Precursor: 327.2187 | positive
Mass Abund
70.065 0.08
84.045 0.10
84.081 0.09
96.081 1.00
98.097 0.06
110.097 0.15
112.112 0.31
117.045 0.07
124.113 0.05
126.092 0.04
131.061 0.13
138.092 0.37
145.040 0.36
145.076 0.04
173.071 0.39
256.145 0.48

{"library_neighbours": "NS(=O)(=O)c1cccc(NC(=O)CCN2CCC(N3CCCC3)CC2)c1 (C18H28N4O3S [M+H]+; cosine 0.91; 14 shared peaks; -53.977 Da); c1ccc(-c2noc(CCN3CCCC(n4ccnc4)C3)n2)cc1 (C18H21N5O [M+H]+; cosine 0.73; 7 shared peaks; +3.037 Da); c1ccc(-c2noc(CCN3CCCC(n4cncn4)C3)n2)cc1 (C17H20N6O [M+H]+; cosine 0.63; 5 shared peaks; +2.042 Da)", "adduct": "[M+H]+", "candidate_formulas": "C11H28ClFN8 (+1.5 ppm), C19H26N4O (+2.3 ppm), C17H31N2O2P (-2.7 ppm), C9H27FN10S (-3.3 ppm); 20 CHNOPSFCl formulas within 10 ppm", "formula": "C19H26N4O", "neutral_losses": "C4H9N (pyrrolidine) to 256.145", "smiles": "N#Cc1cccc(NC(=O)CCN2CCC(N3CCCC3)CC2)c1", "instrument": "Bruker timsTOF Pro 2", "collision_energy": "40 eV", "ccs": "177.8"}
